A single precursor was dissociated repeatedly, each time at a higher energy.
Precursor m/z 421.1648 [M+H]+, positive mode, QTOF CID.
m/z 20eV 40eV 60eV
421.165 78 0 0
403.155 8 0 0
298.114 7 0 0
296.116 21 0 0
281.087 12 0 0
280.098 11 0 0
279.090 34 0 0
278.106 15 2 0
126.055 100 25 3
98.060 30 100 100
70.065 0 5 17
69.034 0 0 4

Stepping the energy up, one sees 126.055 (C6H8NO2+) lose its lead to 98.060 (C5H8NO+).
- Product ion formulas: 296.116 C14H19ClN3O2+; 279.090 C14H16ClN2O2+; 278.106 C14H17ClN3O+; 126.055 C6H8NO2+; 98.060 C5H8NO+; 70.065 C4H8N+
- Chemical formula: C20H25ClN4O4
- Which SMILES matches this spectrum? O=C(CN1CCCC1=O)NCC(NC(=O)CN1CCCC1=O)c1ccc(Cl)cc1
- Name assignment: N-[1-(4-chlorophenyl)-2-[2-(2-oxopyrrolidin-1-yl)acetamido]ethyl]-2-(2-oxopyrrolidin-1-yl)acetamide
